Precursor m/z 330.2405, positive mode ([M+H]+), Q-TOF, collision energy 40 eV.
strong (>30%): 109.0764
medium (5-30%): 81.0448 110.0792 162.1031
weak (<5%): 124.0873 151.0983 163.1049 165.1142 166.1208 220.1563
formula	C17H27N7
smiles	CCn1cc(CN2CCCN(c3ccnc(N(C)C)n3)CC2)cn1
name	4-{4-[(1-ethyl-1H-pyrazol-4-yl)methyl]-1,4-diazepan-1-yl}-N,N-dimethylpyrimidin-2-amine
